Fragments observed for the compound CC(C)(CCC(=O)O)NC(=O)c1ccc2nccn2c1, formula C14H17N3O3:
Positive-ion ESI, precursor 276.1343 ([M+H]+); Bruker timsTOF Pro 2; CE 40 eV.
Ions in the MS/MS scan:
moz <- c(162.0668, 145.0402, 119.0606, 117.0450, 78.0336)
RelativeIntensity <- c(100.0, 7.6, 9.5, 42.0, 2.6)
annotation <- c("C8H8N3O+", "C8H5N2O+", "C7H7N2+", "C7H5N2+", "C5H4N+")
Ion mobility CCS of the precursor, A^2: 166.1
